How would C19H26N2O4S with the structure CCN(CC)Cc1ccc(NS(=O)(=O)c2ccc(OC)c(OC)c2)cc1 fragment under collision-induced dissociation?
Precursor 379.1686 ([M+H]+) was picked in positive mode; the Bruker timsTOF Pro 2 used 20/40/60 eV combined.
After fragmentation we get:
intense, over 30% | 137.060 [C8H9O2+], 306.080 [C15H16NO4S+]
moderate, 5 to 30% | 74.096 [C4H12N+], 77.039 [C6H5+], 79.054 [C6H7+], 94.041 [C6H6O+], 109.065 [C7H9O+], 122.037 [C7H6O2+], 125.060 [C7H9O2+], 153.055, 201.022 [C8H9O4S+], 308.079
